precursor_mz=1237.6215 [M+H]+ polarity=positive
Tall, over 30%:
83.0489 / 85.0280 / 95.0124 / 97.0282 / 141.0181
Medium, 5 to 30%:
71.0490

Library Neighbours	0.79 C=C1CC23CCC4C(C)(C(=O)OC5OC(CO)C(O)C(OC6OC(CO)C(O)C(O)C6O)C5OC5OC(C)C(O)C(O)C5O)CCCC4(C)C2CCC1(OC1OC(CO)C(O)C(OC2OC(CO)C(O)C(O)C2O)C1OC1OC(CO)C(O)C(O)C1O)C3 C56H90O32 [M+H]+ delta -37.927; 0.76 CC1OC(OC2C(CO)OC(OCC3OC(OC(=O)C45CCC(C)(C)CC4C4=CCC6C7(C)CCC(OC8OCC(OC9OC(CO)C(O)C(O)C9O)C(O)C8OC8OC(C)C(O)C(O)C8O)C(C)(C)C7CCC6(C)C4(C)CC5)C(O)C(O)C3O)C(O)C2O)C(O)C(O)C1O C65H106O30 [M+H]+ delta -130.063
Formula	C59H96O27
Class	Prenol lipids / Terpene glycosides
Np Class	Terpenoids; Triterpenoids; Oleanane triterpenoids
Groups	carboxylic acid; alcohol; glycoside
Smiles	CC1OC(OC2C(OC3C(O)C(C(=O)O)OC(OC4CCC5(C)C(CCC6(C)C5CCC57OCC8(CCC(C)(C)CC85)C(O)CC67C)C4(C)C)C3OC3OC(CO)C(OC4OCC(O)C(O)C4O)C(O)C3O)OC(CO)C(O)C2O)C(O)C(O)C1O
Name	Primulic acid 2
Reported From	Primula veris
Instrument	Orbitrap ID-X
Collision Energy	NCE 60%
